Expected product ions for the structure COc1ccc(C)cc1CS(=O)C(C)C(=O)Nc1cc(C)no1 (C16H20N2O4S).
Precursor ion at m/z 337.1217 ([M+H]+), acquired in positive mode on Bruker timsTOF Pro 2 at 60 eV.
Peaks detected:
m/e;RA;Ion
77.0391;31;C6H5+
79.0549;33;C6H7+
103.0548;29;C8H7+
105.0704;100;C8H9+
107.0857;2;C8H11+
135.0807;8;C9H11O+
Ion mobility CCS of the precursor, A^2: 178.7
